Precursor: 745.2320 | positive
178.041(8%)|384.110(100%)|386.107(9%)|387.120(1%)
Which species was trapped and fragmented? [2M+Na]+
Assigned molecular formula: C16H19N5O3S
Does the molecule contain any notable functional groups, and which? amide, nitro, thioether, benzene ring
What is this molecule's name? N-(2-methyl-3-nitrophenyl)-3-{[5-methyl-4-(prop-2-en-1-yl)-4H-1,2,4-triazol-3-yl]sulfanyl}propanamide
Structure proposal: C=CCn1c(C)nnc1SCCC(=O)Nc1cccc([N+](=O)[O-])c1C
MS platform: Bruker timsTOF Pro 2
Energy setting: 60 eV
Collision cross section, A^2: 254.4
